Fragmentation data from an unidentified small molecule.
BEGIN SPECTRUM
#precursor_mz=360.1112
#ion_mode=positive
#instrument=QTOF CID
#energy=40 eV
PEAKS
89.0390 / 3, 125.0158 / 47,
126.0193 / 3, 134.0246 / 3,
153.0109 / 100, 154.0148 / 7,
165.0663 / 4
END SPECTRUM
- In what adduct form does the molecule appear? [M+H]+
- Exact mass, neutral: 359.1037
- formula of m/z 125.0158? C7H6Cl+
- How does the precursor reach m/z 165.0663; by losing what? C10H10ClNO
- What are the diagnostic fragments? 125.0158 = chlorobenzyl
- Provide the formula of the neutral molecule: C18H18ClN3O3
- Canonical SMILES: c1(C(=O)N2CC3CC2C3c2ocnc2C(=O)NC)cc(Cl)ccc1C
